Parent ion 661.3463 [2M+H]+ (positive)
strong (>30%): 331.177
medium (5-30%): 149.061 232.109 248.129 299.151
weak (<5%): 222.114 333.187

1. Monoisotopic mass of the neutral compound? 330.1692
2. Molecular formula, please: C17H22N4O3
3. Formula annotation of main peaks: 331.177 C17H23N4O3+; 299.151 C16H19N4O2+; 248.129 C14H18NO3+; 149.061 C9H9O2+
4. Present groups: amide; methoxy; benzene ring; pyrrolidine
5. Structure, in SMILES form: O(C)Cc1ccc(C(=O)N2CC(OC)CC2c2nncn2C)cc1
6. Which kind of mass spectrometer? Bruker timsTOF Pro 2
7. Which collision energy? 40 eV
8. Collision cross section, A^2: 251.0
